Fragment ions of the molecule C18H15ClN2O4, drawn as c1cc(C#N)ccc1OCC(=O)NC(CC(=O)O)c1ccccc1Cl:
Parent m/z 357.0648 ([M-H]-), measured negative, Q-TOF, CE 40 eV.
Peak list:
- (117.0457 100)
- (118.0301 55) C7H4NO-
- (175.0521 5) C9H7N2O2-
CCS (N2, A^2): 184.0
